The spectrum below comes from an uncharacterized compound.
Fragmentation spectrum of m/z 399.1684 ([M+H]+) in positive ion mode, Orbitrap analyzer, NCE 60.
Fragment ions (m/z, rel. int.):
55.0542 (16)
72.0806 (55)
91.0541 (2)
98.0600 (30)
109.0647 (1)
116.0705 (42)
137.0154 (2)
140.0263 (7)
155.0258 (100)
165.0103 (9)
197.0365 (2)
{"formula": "C19H27ClN2O5", "smiles": "COC(=O)CC(NC(=O)C(NC(=O)OC(C)C)C(C)C)c1ccc(Cl)cc1", "name": "(S,S)-Valifenalate"}
